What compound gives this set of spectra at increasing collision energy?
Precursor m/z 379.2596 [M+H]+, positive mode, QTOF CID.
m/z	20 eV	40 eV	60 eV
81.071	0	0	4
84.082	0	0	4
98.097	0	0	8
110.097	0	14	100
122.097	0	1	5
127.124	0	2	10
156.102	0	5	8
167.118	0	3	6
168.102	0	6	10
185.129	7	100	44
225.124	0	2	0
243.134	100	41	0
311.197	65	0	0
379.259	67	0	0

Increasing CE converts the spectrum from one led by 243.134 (C11H19N2O4+) to one led by 110.097 (C7H12N+).
formula	C21H34N2O4
smiles	O(CC(=O)N1CCCC2CN(C(=O)COC3CCCC3)CC21)C1CCCC1
